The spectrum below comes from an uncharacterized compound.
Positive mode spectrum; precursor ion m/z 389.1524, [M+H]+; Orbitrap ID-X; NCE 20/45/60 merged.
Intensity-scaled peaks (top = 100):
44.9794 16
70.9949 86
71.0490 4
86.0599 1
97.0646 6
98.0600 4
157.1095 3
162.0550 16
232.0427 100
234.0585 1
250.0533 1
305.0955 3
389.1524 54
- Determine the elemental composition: C20H24N2O4S
- Output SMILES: COC(=O)c1ccc(-c2nc(CN3CCOC(C4CCCO4)C3)cs2)cc1
